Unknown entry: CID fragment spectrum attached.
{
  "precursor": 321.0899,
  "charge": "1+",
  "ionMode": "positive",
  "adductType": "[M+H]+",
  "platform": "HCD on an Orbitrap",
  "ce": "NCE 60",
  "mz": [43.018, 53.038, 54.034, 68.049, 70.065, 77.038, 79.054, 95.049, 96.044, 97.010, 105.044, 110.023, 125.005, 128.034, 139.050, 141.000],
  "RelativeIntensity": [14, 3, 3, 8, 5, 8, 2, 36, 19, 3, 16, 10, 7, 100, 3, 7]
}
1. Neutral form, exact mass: 320.0831
2. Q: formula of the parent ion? C15H17N2O4S+
3. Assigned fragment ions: 141.000 C6H5O2S+, 125.005 C6H5OS+, 110.023 C5H4NO2+, 105.044 C6H5N2+, 96.044 C5H6NO+, 77.038 C6H5+, 70.065 C4H8N+, 68.049 C4H6N+
4. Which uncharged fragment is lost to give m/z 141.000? C9H12N2O2
5. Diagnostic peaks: 77.038 = phenyl, 70.065 = pyrrolinium (proline/pyrrolidine immonium)
6. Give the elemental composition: C15H16N2O4S
7. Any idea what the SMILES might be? c1cccc(S(=O)(=O)C2CCN(C(=O)c3cc(C)on3)C2)c1
